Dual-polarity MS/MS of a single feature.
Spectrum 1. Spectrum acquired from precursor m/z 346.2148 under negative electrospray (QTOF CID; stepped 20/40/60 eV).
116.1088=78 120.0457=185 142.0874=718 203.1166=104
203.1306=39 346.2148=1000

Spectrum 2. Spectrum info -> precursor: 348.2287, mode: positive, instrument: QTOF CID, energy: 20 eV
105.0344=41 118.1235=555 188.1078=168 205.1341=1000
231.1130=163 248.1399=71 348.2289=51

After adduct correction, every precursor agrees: 347.2221 from 346.2148 as [M-H]-; 347.2214 from 348.2287 as [M+H]+.
1. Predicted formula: C19H29N3O3
2. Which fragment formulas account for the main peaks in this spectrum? from the [M+H]+ precursor, 248.1399 C13H18N3O2+; 231.1130 C13H15N2O2+; 205.1341 C12H17N2O+; 188.1078 C12H14NO+; 118.1235 C6H16NO+
3. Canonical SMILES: CC(C)C(C)(CO)NC(=O)NC1CCN(C(=O)c2ccccc2)CC1
